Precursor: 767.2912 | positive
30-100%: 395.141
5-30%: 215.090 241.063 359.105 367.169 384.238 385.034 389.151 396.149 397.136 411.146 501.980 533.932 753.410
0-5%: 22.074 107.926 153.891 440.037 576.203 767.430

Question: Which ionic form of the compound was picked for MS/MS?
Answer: [2M+Na]+
Question: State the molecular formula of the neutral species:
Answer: C20H24N2O3S
Question: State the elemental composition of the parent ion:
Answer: C40H48N4NaO6S2+
Question: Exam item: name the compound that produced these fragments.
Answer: N-[1-(2,3-dimethylphenyl)ethyl]-1,1-dioxo-2,3,4,5-tetrahydro-1lambda6,4-benzothiazepine-4-carboxamide
Question: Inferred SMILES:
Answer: Cc1cccc(C(C)NC(=O)N2CCS(=O)(=O)c3ccccc3C2)c1C
Question: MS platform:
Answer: Bruker timsTOF Pro 2
Question: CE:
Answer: 20/40/60 eV combined
Question: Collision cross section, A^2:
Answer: 260.9
